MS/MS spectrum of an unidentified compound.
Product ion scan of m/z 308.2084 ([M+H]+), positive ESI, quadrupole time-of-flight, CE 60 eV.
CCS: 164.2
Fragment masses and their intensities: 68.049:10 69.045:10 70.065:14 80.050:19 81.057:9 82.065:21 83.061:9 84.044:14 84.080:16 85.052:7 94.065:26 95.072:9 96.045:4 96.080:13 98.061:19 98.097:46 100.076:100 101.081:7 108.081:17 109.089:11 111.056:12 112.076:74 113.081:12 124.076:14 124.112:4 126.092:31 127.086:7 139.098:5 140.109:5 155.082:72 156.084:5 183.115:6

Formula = C15H25N5O2
Smiles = CCC1CN(C(=O)CCn2ccnn2)CC1N1CCOCC1
